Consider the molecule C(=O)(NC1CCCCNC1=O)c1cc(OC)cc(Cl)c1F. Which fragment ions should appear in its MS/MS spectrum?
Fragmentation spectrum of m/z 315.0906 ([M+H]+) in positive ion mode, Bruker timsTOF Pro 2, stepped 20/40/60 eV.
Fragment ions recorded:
BIG PEAKS (> 30 %)	186.997, 84.082, 315.091, 297.081
MID-SIZE PEAKS (5–30 %)	159.002, 95.030, 143.979, 96.037, 186.013, 112.077, 131.007
SMALL PEAKS (≤ 5 %)	75.023, 128.991, 111.000, 115.983
CCS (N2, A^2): 169.9
